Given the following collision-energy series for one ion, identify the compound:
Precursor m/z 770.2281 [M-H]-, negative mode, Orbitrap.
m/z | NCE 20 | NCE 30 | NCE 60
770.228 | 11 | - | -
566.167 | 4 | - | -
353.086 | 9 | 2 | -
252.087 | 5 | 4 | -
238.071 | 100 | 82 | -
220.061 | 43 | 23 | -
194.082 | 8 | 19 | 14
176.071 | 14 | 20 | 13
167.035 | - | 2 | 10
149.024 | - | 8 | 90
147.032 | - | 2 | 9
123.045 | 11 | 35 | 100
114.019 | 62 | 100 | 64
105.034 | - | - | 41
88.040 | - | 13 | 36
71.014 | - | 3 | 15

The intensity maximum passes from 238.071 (C11H12NO5-) at low energy to 123.045 (C7H7O2-) at high energy.
1. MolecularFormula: C37H41NO17
2. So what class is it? Hydrolyzable tannins
3. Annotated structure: COc1cc(C)c(C(=O)Oc2cc(C)c(C(=O)Oc3cc(C)c(C(=O)NC(C)C(=O)O)c(O)c3)c(OC3OC(CO)C(O)C(O)C3OC(C)=O)c2)c(OC)c1
4. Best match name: Amidepsine H
